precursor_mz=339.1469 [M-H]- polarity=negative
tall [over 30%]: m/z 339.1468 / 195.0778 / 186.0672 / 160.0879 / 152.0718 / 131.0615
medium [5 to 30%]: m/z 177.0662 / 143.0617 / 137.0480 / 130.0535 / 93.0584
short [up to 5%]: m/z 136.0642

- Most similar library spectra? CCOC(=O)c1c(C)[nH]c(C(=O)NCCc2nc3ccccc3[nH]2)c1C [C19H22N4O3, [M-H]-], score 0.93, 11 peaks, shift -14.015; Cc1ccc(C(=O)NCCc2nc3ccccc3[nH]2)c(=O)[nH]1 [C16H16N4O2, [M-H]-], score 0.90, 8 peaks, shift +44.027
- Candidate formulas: C18H20N4O3 (+1.9 ppm), C9H25N8O2PS (-5.0 ppm), C13H20F4N4O2 (+5.7 ppm), C15H26F2O4S (+6.4 ppm); 50 CHNOPSFCl formulas within 10 ppm
- Composition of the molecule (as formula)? C18H20N4O3
- Give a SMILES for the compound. COC(=O)c1c(C)[nH]c(C(=O)NCCc2nc3ccccc3[nH]2)c1C
- Which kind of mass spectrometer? Bruker timsTOF Pro 2
- Which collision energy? 20/40/60 eV combined
- Collision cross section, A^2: 183.8
